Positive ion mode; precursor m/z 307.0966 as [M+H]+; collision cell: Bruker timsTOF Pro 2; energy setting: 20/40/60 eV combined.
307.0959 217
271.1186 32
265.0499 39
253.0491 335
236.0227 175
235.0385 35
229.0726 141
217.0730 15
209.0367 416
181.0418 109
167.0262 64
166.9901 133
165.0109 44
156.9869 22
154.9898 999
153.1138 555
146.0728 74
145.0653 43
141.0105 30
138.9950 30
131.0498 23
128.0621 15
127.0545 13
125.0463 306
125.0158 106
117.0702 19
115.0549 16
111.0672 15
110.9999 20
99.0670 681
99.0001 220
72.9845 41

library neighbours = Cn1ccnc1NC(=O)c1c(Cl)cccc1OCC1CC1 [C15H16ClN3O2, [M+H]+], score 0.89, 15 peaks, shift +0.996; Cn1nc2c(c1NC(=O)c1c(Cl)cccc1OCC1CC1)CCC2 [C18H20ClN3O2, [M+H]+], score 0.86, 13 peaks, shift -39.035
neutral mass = 306.0884
formula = C14H15ClN4O2
fragments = 209.0367 C11H10ClO2+, 154.9898 C7H4ClO2+, 99.0670 C3H7N4+
smiles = Cn1cnnc1NC(=O)c1c(Cl)cccc1OCC1CC1
name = 2-chloro-6-(cyclopropylmethoxy)-N-(4-methyl-4H-1,2,4-triazol-3-yl)benzamide
